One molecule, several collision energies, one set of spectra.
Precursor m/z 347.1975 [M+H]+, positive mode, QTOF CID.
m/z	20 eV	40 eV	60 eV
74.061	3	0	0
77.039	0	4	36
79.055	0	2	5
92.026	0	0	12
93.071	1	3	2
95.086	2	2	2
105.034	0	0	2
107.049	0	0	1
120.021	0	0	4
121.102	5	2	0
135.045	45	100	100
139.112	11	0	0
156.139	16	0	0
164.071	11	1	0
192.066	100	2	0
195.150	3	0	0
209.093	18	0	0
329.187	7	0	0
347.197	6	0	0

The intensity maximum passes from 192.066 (C10H10NO3+) at low energy to 135.045 (C8H7O2+) at high energy.
- Deduce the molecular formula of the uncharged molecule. C19H26N2O4
- Proposed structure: COc1ccccc1C(=O)NCC(=O)NC1CCOC2(CCCC2)C1
